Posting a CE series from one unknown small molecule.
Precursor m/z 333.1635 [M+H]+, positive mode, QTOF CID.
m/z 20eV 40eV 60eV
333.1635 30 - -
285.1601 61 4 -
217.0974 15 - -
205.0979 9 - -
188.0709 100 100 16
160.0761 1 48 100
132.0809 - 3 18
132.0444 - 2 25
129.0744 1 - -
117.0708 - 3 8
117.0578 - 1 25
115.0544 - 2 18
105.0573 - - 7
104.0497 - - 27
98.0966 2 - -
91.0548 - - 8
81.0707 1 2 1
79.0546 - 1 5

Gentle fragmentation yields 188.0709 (C11H10NO2+) as the main ion, while stronger fragmentation makes 160.0761 (C10H10NO+) the main ion.
formula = C18H24N2O2S
smiles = CSC1CCCCN(C(=O)c2cccc(N3CCCC3=O)c2)C1
